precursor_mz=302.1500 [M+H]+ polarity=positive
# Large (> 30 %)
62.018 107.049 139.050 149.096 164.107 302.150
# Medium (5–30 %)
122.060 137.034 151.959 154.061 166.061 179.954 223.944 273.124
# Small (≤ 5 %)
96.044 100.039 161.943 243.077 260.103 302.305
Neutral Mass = 301.1426
Formula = C16H19N3O3
Smiles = c1cc(OCCC)ccc1CNC(=O)c1cnc(OC)nc1
Name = 2-METHOXY-N-[(4-PROPOXYPHENYL)METHYL]PYRIMIDINE-5-CARBOXAMIDE
Instrument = Orbitrap ID-X
Collision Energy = 30% (normalized)
